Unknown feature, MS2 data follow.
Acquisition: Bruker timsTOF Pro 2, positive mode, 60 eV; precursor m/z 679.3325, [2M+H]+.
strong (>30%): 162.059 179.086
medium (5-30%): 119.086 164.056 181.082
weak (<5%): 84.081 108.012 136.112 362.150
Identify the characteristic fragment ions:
84.081 = tetrahydropyridinium (piperidine type)
Which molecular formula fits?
C16H25N3O3S
Detected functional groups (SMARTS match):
sulfonamide, urea, benzene ring, piperidine
Canonical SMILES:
Cc1ccccc1CCNC(=O)NC1CCCN(S(C)(=O)=O)C1
